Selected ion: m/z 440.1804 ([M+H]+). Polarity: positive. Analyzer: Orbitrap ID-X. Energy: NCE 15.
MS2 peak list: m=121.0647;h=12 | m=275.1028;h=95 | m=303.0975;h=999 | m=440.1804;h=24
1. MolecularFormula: C23H25N3O6
2. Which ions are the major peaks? 303.0975 C15H15N2O5+; 275.1028 C14H15N2O4+
3. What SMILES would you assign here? O=c1ccc(-c2cc(OC)c(OC)c(OC)c2)nn1CC(=O)NCc1cccc(OC)c1
